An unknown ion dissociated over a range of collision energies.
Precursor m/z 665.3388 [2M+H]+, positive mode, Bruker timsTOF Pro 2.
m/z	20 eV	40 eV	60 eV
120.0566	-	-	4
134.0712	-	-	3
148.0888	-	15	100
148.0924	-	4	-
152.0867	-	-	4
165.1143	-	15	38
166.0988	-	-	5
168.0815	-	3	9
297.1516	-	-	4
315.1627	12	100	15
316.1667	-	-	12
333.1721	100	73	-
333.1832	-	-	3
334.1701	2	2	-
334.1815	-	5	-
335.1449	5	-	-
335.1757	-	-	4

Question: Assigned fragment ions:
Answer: 333.1721 C17H22FN4O2+
Question: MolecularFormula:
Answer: C17H21FN4O2
Question: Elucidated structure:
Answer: O=C(Cc1cc(C)ccc1F)NCC1CC(c2nnc[nH]2)CC1O
Question: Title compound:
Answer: 2-(2-fluoro-5-methylphenyl)-N-{[(1R,2R)-2-hydroxy-4-(4H-1,2,4-triazol-3-yl)cyclopentyl]methyl}acetamide
